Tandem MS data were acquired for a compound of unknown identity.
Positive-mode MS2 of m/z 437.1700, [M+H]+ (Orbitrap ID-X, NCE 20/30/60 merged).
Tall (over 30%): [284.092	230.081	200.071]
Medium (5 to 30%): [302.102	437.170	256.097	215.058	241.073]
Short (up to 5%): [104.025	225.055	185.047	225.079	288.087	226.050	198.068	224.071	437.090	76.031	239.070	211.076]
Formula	C24H24N2O6
Smiles	COc1ccc(NC(=O)c2cccc(C(=O)Nc3ccc(OC)cc3OC)c2)c(OC)c1
